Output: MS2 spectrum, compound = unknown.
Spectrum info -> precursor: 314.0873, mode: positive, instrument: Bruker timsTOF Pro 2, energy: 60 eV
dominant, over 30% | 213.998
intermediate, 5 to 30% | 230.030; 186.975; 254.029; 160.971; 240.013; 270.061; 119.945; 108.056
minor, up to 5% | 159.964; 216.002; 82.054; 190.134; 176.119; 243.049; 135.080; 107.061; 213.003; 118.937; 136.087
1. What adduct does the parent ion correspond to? [M+H]+
2. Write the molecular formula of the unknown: C13H20BrN3O
3. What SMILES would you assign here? c1(Br)c(C)nc(C(C)C)nc1NCC1CC(O)C1
4. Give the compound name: (1s,3s)-3-({[5-bromo-6-methyl-2-(propan-2-yl)pyrimidin-4-yl]amino}methyl)cyclobutan-1-ol
